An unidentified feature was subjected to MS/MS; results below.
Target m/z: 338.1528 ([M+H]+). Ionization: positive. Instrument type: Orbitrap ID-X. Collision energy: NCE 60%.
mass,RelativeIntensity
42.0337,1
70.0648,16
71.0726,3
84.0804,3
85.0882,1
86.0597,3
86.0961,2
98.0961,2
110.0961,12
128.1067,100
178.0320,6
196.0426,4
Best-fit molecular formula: C16H23N3O3S
Translate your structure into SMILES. CC1CN(CC(=O)Nc2sc3c(c2C(N)=O)CCC3)CC(C)O1
